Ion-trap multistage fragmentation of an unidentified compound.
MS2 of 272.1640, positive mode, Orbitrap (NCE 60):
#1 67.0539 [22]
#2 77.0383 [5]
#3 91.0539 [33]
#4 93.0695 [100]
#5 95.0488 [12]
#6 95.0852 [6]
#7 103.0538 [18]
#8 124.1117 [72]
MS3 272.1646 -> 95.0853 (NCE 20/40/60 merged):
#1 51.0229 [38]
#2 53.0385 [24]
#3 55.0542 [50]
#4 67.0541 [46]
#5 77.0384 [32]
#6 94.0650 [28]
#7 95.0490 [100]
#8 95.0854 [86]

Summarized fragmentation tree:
C17H22NO2+ -(C10H11NO2)-> C7H11+
ADDUCT: [M+H]+
FORMULA: C17H21NO2
CLASS: Alkaloids and derivatives / Tropane alkaloids
SMILES: C=C(C(=O)OC1CC2CCC(C1)N2C)c1ccccc1
NAME: Atropamine (Apoatropin)
